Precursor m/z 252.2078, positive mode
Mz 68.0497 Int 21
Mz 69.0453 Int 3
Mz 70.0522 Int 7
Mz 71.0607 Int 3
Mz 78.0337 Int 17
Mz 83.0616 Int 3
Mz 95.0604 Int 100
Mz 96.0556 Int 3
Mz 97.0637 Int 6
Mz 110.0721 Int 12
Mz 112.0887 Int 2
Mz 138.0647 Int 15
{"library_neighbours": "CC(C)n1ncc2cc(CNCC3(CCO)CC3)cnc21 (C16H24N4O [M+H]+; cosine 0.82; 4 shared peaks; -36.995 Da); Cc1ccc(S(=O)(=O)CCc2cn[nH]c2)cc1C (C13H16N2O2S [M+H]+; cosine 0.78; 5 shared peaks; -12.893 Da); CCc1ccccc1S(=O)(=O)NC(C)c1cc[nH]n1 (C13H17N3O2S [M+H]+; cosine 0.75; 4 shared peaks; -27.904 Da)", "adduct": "[M+H]+", "formula": "C14H25N3O", "precursor_ion": "C14H26N3O+", "fragments": "138.0647 C6H8N3O+; 110.0721 C5H8N3+; 97.0637 C6H9O+; 96.0556 C4H6N3+; 95.0604 C5H7N2+; 78.0337 C5H4N+; 68.0497 C4H6N+", "smiles": "CCCCC(CC)CC(=O)Nc1c(C)n[nH]c1C", "instrument": "Bruker timsTOF Pro 2", "collision_energy": "60 eV", "ccs": "172.5"}
